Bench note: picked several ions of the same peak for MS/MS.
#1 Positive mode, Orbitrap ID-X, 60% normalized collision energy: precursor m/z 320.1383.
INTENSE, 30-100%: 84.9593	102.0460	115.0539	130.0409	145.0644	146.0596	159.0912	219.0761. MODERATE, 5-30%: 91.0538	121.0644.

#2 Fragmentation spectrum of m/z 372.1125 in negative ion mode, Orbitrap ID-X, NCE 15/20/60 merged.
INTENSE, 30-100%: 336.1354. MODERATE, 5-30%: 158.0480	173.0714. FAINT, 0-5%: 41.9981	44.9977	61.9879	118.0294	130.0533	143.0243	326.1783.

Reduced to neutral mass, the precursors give 337.1416 from 320.1383 as [M+H-H2O]+; 337.1431 from 372.1125 as [M+Cl]-.
Question: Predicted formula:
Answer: C19H19N3O3
Question: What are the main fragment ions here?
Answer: from the [M+Cl]- precursor, 336.1354 C19H18N3O3-; 173.0714 C10H9N2O-; 41.9981 CNO-
Question: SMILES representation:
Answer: COc1cccc(-c2cc(C(=O)Nc3cc(CO)ccc3C)[nH]n2)c1
